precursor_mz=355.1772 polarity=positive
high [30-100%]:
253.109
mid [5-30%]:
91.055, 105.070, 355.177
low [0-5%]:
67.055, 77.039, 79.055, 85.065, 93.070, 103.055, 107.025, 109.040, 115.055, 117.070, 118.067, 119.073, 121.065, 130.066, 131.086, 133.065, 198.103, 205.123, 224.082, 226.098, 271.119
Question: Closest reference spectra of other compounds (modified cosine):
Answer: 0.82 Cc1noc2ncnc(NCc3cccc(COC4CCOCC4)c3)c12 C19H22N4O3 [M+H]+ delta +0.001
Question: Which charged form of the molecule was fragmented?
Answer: [M+H]+
Question: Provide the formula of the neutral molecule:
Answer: C19H22N4O3
Question: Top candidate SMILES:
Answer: Cc1noc2ncnc(NCc3ccc(COC4CCOCC4)cc3)c12
Question: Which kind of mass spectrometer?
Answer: Bruker timsTOF Pro 2
Question: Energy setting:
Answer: stepped 20/40/60 eV
Question: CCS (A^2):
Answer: 198.4
